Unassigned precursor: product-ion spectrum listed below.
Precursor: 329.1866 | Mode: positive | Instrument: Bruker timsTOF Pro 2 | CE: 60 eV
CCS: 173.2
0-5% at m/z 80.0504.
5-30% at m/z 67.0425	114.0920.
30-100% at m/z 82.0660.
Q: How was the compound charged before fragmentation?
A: [M+H]+
Q: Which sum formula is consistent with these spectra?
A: C19H24N2O3
Q: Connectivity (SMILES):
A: COC1CC(C(=O)NCCOc2cccc3ccccc23)N(C)C1
